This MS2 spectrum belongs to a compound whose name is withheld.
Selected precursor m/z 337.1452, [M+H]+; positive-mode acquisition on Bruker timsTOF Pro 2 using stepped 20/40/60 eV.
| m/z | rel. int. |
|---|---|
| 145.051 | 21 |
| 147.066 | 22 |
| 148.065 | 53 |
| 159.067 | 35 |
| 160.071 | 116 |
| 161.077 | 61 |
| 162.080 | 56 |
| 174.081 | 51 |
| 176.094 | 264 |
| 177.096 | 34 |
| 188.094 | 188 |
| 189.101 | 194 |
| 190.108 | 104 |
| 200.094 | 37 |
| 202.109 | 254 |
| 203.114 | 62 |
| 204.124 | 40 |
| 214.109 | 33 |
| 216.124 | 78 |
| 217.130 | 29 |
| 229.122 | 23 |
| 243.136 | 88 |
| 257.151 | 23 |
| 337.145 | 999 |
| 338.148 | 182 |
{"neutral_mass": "336.1368", "precursor_ion": "C14H21N6O2S+", "fragments": "243.136 C12H15N6+; 202.109 C10H12N5+; 190.108 C9H12N5+; 188.094 C9H10N5+; 176.094 C8H10N5+", "formula": "C14H20N6O2S", "rdbe": "8", "groups": "sulfonamide; piperazine; imidazole; pyrimidine", "smiles": "CC1CN(c2ncnc3c2ncn3C2CC2)CCN1S(C)(=O)=O"}
